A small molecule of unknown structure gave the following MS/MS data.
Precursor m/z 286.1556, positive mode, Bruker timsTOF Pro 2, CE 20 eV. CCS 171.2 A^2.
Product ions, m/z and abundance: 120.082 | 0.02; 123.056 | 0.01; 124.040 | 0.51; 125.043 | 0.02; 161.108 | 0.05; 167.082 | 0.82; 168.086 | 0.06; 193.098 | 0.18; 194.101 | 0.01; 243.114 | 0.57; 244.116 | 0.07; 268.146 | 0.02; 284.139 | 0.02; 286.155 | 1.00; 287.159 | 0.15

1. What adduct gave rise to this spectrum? [M+H]+
2. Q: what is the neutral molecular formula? C16H19N3O2
3. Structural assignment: Cc1nc(C(=O)N2CCN(c3ccccc3)CC2)c(C)o1
